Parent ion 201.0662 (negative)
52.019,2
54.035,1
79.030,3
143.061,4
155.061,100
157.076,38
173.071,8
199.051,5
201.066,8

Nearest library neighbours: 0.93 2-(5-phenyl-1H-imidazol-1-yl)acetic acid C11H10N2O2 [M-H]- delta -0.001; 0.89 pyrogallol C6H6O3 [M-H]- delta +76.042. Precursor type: [M-H]-. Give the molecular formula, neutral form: C11H10N2O2. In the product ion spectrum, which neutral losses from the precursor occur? CO (carbon monoxide) to 173.071, CO2 (carbon dioxide) to 157.076, CH2O2 (formic acid (or H2O + CO)) to 155.061. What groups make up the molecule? carboxylic acid; benzene ring; pyrazole. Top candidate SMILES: O=C(O)Cn1ccc(-c2ccccc2)n1. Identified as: (3-phenyl-1H-pyrazol-1-yl)acetic acid. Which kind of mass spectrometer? Orbitrap ID-X. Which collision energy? 20% (normalized).
